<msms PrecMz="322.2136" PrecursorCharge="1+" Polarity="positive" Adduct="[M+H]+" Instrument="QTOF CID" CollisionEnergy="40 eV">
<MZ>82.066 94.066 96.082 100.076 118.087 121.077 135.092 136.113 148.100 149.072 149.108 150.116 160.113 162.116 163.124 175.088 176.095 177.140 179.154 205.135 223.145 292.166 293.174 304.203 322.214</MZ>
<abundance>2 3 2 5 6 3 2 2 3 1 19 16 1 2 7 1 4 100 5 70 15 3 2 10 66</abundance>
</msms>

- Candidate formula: C17H27N3O3
- Deduced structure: CCC(C)c1nc(C)c(CC(=O)N2CC(O)CC2CO)c(C)n1
